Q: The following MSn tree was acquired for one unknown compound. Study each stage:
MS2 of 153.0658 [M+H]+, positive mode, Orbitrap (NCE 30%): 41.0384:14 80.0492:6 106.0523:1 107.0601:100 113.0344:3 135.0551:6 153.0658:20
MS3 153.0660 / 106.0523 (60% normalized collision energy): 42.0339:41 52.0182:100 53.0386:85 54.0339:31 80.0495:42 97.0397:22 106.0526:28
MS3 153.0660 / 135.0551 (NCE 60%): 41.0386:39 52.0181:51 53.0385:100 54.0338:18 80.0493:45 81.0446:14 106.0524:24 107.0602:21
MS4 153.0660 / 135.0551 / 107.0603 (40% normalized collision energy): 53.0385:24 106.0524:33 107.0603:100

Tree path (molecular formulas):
C7H9N2O2+, minus CH3O2 gives C6H6N2+
C7H9N2O2+, minus H2O gives C7H7N2O+, minus CO gives C6H7N2+
Question: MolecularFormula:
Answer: C7H8N2O2
Question: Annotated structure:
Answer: C=CCn1ccnc1C(=O)O
